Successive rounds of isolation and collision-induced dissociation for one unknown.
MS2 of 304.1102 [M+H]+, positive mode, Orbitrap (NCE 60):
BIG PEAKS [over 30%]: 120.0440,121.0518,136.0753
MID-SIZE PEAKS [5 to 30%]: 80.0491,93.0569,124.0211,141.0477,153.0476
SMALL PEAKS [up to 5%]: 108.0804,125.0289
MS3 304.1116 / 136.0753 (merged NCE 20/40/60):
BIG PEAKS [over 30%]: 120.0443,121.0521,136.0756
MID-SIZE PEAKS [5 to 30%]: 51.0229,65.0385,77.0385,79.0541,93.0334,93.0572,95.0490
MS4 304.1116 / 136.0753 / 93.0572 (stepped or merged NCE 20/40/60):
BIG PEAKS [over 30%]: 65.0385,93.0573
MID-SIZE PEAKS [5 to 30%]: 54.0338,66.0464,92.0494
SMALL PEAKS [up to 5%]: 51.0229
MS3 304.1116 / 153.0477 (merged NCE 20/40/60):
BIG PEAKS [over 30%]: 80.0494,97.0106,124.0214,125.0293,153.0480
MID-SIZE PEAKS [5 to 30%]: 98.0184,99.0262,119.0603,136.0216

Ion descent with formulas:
C15H18N3O2S+, minus C7H8N2OS gives C8H10NO+, minus C2H3O gives C6H7N+
C15H18N3O2S+, minus C8H9NO2 gives C7H9N2S+
FORMULA: C15H17N3O2S
NAME: 2-(2-methoxyanilino)-N'-[(3-methylthien-2-yl)methylene]acetohydrazide
SMILES: COc1ccccc1NCC(=O)NN=Cc1sccc1C
